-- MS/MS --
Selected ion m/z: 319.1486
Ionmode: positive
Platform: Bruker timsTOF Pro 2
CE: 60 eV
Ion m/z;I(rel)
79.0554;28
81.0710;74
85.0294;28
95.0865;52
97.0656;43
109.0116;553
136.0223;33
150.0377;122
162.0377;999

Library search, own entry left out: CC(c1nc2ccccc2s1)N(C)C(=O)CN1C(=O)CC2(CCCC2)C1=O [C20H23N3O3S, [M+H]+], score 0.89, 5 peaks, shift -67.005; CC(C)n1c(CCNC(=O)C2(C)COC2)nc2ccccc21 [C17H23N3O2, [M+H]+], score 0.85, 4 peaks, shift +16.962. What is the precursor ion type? [M+H]+. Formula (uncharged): C17H22N2O2S. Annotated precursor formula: C17H23N2O2S+. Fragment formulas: 162.0377 C9H8NS+; 150.0377 C8H8NS+; 136.0223 C7H6NS+; 97.0656 C6H9O+; 95.0865 C7H11+; 81.0710 C6H9+. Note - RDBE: 8. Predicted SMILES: O=C(CCC1CCCCO1)NCCc1nc2ccccc2s1.
